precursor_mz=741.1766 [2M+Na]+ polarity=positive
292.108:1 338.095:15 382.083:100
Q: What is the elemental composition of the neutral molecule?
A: C17H17N3O4S
Q: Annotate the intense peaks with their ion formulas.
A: 382.083 C17H17N3NaO4S+
Q: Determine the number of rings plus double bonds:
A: 11
Q: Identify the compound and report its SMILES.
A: O=C(NCc1nc(C(=O)O)cs1)c1cccc(CN2CCCC2=O)c1
Q: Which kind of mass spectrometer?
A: Bruker timsTOF Pro 2
Q: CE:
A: 20/40/60 eV combined
Q: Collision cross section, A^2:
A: 257.2
